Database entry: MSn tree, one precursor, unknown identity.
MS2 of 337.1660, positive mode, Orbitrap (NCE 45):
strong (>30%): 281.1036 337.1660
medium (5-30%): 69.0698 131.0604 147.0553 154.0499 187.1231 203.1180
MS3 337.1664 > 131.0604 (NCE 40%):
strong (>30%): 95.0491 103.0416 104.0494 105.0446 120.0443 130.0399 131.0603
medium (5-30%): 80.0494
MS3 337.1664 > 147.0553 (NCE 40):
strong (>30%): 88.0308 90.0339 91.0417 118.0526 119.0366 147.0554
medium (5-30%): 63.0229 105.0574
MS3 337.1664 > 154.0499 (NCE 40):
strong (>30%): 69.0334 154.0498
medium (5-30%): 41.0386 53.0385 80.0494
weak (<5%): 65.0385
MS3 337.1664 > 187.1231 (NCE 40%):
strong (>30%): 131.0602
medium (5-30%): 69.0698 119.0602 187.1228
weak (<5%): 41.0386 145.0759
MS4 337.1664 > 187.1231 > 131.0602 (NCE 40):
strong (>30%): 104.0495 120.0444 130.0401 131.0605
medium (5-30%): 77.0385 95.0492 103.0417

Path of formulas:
C19H21N4O2+ -(C11H14N2O)-> C8H7N2O+
{"adduct": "[M+H]+", "formula": "C19H20N4O2", "smiles": "c1cc(N2CCCCC2)ccc1-c1noc(-c2cc(C3CC3)on2)n1"}
